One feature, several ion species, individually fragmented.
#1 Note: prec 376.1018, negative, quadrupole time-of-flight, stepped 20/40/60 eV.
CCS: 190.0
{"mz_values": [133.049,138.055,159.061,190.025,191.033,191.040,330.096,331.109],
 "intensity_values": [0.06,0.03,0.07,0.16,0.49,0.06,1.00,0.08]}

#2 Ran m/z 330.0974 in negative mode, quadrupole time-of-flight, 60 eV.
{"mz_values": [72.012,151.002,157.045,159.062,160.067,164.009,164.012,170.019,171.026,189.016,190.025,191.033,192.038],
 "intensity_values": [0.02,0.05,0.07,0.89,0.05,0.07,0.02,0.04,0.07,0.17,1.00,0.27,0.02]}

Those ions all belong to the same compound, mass 331.1036 from 376.1018 as [M+HCOO]-, 331.1047 from 330.0974 as [M-H]-.
Which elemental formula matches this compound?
C18H18FNO2S
Main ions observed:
from the [M-H]- precursor, 191.033 C11H8FS-; 190.025 C11H7FS-; 189.016 C11H6FS-; 170.019 C11H6S-
What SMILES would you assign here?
Cc1sc(C(=O)NC2C=CC(CO)C2)cc1-c1ccc(F)cc1
